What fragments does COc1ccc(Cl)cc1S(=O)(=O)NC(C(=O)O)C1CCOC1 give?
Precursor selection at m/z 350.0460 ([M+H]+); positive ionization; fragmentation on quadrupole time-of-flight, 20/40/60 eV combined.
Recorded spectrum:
msms = [(70.0654, 6.9), (75.0232, 17.2), (77.0389, 47.8), (82.0652, 24.5), (83.0492, 27.4), (100.0764, 47.7), (101.0604, 33.2), (111.0003, 100.0), (113.0159, 32.2), (125.9875, 15.5), (141.0095, 10.1), (157.0059, 16.9), (204.9726, 56.9), (233.9988, 13.2), (274.0306, 8.8), (304.0410, 95.3)]
